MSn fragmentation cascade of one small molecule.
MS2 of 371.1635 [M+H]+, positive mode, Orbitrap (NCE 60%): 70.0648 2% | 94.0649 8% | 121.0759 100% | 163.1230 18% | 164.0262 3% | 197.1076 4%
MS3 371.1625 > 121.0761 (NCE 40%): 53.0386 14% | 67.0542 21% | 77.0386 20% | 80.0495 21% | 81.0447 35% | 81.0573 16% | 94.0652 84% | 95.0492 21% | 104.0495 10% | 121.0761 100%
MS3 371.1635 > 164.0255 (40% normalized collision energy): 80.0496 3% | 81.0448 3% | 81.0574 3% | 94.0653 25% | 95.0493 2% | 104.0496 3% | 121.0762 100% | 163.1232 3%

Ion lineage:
C20H24ClN4O+ -(C13H15ClN2O)-> C7H9N2+
C20H24ClN4O+ -(C11H17N3O)-> C9H7ClN+
formula	C20H23ClN4O
smiles	CC(C)n1cc2c(n1)C(NC(=O)Cc1c[nH]c3cccc(Cl)c13)CCC2
